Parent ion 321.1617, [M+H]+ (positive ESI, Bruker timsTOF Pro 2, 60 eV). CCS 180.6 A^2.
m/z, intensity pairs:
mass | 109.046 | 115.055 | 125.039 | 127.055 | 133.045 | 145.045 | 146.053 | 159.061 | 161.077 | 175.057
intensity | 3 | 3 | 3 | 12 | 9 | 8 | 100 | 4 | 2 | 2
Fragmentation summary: 146.053 C10H7F+; 145.045 C10H6F+; 133.045 C9H6F+. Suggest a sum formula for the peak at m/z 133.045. C9H6F+. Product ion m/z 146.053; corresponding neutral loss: C7H15N2O3. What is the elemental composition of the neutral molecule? C17H21FN2O3. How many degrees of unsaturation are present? 8. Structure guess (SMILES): COC(=O)CCCNC(=O)N1CC=C(c2ccc(F)cc2)CC1.
